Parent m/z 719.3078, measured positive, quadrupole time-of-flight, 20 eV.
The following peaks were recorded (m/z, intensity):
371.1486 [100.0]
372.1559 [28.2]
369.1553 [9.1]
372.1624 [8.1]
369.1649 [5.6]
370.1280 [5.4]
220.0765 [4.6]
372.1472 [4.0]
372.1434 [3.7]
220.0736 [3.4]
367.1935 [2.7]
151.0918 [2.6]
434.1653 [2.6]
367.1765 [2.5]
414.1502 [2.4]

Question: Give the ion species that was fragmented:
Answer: [2M+Na]+
Question: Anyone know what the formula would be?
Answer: C20H20N4O2
Question: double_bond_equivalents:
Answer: 13
Question: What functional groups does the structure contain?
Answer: amide, benzene ring, pyridine, pyrrolidine, pyrazole
Question: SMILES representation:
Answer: Cc1[nH]nc2ncc(C(=O)N3CCC4(CCc5ccccc5O4)C3)cc12
